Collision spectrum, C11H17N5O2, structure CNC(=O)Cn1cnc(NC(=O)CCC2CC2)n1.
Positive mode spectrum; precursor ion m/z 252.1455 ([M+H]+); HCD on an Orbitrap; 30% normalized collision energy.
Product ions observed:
156.0880 999
97.0509 363
234.1351 362
252.1456 178
181.1085 131
86.0712 119
163.0979 108
69.0698 93
72.0443 93
182.0675 92
125.0458 79
121.0761 73
